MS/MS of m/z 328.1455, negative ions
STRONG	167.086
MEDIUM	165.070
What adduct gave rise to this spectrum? [M-H]-
Anyone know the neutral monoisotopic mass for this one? 329.1528
Possible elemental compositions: C21H19N3O (-0.1 ppm), C13H29ClNO4P (+1.5 ppm), C12H25ClFN3O4 (+3.1 ppm); 21 CHNOPSFCl formulas within 5 ppm
Give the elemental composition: C21H19N3O
Identify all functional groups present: amide; benzene ring; pyridine
Write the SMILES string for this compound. CC(=NNC(=O)C(c1ccccc1)c1ccccc1)c1ccccn1
Instrument: Orbitrap ID-X
Energy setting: 60% (normalized)
